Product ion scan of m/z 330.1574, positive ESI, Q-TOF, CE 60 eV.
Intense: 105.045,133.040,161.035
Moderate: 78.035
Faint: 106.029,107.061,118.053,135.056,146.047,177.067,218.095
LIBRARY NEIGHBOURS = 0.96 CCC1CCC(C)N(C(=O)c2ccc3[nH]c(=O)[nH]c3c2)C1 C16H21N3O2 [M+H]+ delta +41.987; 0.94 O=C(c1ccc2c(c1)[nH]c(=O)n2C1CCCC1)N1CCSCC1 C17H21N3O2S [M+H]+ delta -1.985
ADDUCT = [M+H]+
FORMULA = C16H19N5O3
SMILES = CCOc1nc2cc(C(=O)NC(C)(C)c3noc(C)n3)ccc2[nH]1
NAME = 2-ethoxy-N-[2-(5-methyl-1,2,4-oxadiazol-3-yl)propan-2-yl]-1H-1,3-benzodiazole-5-carboxamide
